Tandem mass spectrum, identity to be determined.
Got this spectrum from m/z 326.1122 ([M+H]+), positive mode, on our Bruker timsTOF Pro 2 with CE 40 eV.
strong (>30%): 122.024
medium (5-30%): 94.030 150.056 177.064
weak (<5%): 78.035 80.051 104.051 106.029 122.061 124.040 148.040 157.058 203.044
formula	C15H14F3N3O2
smiles	c1(OCC)ncccc1C(=O)N(CC(F)(F)F)c1ccccn1
